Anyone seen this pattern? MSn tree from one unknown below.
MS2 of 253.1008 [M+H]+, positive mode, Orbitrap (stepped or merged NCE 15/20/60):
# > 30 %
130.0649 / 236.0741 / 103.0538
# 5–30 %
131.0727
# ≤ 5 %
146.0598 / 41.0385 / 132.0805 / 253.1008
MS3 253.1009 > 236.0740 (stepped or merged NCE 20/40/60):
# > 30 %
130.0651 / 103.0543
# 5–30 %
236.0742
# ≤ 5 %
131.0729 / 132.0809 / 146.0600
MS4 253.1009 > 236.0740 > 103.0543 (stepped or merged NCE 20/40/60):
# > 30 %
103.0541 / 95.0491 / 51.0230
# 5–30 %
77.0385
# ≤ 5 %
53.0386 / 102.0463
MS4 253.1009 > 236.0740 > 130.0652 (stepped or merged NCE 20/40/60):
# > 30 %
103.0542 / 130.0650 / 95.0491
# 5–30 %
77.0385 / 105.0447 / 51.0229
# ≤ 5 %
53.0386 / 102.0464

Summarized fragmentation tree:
C12H17N2O2S+ -(H3N)-> C12H14NO2S+ -(C4H7NO2S)-> C8H7+
C12H17N2O2S+ -(H3N)-> C12H14NO2S+ -(C3H6O2S)-> C9H8N+
Molecular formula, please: C12H16N2O2S
Propose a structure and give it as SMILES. NC1c2ccccc2CC1NS(=O)(=O)C1CC1
